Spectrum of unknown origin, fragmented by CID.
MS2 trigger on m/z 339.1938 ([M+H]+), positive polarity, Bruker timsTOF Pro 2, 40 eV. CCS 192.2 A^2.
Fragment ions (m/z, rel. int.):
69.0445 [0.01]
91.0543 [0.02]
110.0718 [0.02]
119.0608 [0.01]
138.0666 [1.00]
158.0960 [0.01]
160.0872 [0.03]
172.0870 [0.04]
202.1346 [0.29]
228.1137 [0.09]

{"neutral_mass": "338.1855", "formula": "C18H22N6O", "groups": "amide, benzene ring, pyrazole", "smiles": "Cc1cc(NC(=O)c2nc(C)n(-c3ccccc3C(C)C)n2)n(C)n1", "name": "N-(1,3-dimethyl-1H-pyrazol-5-yl)-5-methyl-1-[2-(propan-2-yl)phenyl]-1H-1,2,4-triazole-3-carboxamide"}
